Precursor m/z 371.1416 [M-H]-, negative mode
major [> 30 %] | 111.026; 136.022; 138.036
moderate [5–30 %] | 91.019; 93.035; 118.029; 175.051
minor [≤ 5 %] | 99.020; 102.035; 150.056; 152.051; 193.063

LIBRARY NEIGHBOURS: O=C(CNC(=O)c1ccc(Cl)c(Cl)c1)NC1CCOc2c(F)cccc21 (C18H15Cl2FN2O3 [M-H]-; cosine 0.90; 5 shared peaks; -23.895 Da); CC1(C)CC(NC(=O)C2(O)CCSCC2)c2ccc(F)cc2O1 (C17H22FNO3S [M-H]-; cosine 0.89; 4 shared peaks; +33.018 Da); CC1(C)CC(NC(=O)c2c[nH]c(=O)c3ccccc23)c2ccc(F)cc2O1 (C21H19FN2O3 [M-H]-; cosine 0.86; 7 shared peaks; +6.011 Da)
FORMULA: C20H21FN2O4
FRAGMENTS: 175.051 C9H7N2O2-, 150.056 C8H8NO2-, 138.036 C7H5FNO-, 136.022 C7H3FNO-, 118.029 C7H4NO-, 111.026 C6H4FO-, 91.019 C6H3O-
GROUPS: amide, benzene ring, aryl fluoride
NAME: 2-[(2-ethoxyphenyl)formamido]-N-[(4S)-8-fluoro-3,4-dihydro-2H-1-benzopyran-4-yl]acetamide
SMILES: CCOc1ccccc1C(=O)NCC(=O)NC1CCOc2c(F)cccc21
INSTRUMENT: Bruker timsTOF Pro 2
COLLISION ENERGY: 60 eV
CCS: 188.2
